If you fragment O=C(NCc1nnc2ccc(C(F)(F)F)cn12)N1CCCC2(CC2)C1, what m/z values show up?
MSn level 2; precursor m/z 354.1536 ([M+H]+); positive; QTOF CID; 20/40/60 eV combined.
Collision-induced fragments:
peaks <- data.frame(x = c(354.1541, 243.0492, 200.0437, 188.0439, 161.0330, 146.0217, 141.0267, 138.0919, 112.1130, 95.0866),
  relInt = c(100, 91, 39, 15, 6, 8, 10, 6, 11, 9),
  ann = c("C16H19F3N5O+", "C9H6F3N4O+", "C8H5F3N3+", "C7H5F3N3+", NA, NA, NA, "C8H12NO+", "C7H14N+", "C7H11+"))
CCS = 181.4
